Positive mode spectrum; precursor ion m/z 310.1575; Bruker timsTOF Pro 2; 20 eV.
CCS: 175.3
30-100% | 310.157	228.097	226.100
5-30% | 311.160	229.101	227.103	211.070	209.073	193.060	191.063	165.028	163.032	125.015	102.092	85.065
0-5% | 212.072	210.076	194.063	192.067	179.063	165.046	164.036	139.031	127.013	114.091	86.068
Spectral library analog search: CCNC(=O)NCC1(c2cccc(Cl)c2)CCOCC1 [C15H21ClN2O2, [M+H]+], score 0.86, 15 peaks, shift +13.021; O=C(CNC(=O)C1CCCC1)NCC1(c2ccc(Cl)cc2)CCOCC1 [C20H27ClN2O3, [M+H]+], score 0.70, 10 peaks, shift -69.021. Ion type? [M+H]+. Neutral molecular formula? C17H24ClNO2. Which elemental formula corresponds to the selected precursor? C17H25ClNO2+. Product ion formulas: 226.100 C12H17ClNO+, 209.073 C12H14ClO+, 191.063 C12H12Cl+, 163.032 C10H8Cl+, 85.065 C5H9O+. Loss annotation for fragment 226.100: C5H8O. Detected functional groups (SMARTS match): amide, benzene ring, aryl chloride. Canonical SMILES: CC(C)CC(=O)NCC1(c2ccc(Cl)cc2)CCOCC1.
